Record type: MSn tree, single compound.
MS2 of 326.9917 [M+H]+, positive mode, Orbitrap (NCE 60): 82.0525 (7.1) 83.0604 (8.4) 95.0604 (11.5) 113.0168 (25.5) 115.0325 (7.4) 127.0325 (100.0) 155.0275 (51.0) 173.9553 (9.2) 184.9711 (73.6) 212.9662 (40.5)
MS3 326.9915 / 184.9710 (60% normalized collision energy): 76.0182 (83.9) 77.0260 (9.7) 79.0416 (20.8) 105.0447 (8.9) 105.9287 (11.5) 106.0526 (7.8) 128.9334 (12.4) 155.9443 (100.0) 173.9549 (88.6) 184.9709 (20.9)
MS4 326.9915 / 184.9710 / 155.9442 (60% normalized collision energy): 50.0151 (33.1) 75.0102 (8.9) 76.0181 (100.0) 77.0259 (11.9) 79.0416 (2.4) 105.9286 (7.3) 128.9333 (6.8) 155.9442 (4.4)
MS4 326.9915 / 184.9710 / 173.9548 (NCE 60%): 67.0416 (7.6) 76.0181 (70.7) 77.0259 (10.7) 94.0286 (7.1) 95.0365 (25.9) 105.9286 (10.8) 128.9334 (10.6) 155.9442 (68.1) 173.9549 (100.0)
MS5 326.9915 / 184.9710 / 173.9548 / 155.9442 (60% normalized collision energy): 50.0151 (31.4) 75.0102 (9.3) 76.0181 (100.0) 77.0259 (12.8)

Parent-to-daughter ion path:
C11H12BrN4OS+, minus C5H6N2OS gives C6H6BrN2+, minus CH3N gives C5H3BrN+
{"formula": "C11H11BrN4OS", "smiles": "Cn1ccnc1SCC(=O)Nc1ccc(Br)cn1"}
